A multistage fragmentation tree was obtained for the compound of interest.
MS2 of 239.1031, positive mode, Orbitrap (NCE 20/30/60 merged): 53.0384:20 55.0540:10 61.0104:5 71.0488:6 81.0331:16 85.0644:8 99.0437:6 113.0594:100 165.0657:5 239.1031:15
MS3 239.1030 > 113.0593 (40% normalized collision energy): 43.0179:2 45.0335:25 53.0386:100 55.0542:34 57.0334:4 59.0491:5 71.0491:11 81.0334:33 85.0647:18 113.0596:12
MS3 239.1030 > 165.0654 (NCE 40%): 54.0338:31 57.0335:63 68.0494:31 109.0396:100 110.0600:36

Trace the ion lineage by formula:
C11H15N2O4+ -(C5H6N2O2)-> C6H9O2+
C11H15N2O4+ -(C3H6O2)-> C8H9N2O2+
adduct	[M+H-H2O]+
formula	C11H16N2O5
smiles	COCC(C)(CC(=O)O)NC(=O)c1cc(C)on1
